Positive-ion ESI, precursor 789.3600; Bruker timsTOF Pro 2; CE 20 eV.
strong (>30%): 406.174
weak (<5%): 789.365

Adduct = [2M+Na]+
Neutral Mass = 383.1845
Formula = C21H25N3O4
Precursor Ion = C42H50N6NaO8+
Fragments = 406.174 C21H25N3NaO4+
